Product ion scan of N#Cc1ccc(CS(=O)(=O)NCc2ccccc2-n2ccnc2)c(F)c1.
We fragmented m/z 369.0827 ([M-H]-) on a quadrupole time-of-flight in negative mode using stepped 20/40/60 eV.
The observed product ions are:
[67.0304 0.02] <C3H3N2-> / [92.0511 0.06] / [115.0313 0.03] / [134.0410 0.50] <C8H5FN-> / [141.0464 0.39] <C9H5N2-> / [143.0616 0.10] <C9H7N2-> / [157.0416 0.04] / [174.9981 0.02] / [192.0000 0.26] <C8H4N2O2S-> / [233.0729 0.18] / [273.1161 0.02] / [301.1091 1.00] / [349.0770 0.16] <C18H13N4O2S-> / [369.0845 0.06] <C18H14FN4O2S->
